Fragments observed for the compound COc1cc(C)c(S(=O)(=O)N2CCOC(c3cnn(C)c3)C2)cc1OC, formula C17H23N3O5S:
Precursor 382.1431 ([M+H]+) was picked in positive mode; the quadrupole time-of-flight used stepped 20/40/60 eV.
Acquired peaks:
|No.|Ion m/z|Height|
|:---|:---|:---|
|1|382.1428|56|
|2|215.0375|18|
|3|167.1058|100|
|4|167.0706|25|
|5|166.0976|16|
|6|151.0758|80|
|7|150.1029|21|
|8|136.0873|53|
|9|136.0523|26|
|10|121.0287|15|
|11|109.0762|15|
|12|107.0607|13|
